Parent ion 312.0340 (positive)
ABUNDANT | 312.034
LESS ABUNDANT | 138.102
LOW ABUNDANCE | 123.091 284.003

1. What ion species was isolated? [M+H]+
2. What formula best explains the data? C12H14BrN3O2
3. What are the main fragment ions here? 138.102 C7H12N3+, 123.091 C7H11N2+
4. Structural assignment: CCn1nc(C)c(NC(=O)c2ccc(Br)o2)c1C
5. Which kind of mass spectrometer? Orbitrap ID-X
6. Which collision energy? 20% (normalized)
